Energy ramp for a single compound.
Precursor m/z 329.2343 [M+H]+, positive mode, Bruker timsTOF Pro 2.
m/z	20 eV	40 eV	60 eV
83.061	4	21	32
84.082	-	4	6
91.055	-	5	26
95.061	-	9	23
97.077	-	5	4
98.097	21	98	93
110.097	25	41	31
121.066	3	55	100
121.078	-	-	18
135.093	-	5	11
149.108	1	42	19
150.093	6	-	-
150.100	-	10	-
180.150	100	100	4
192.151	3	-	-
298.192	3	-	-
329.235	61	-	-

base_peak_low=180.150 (C10H18N3+); base_peak_high=121.066 (C8H9O+)
FORMULA	C19H28N4O
SMILES	COc1cccc(CNCC2CCCN(C)C2c2cncn2C)c1
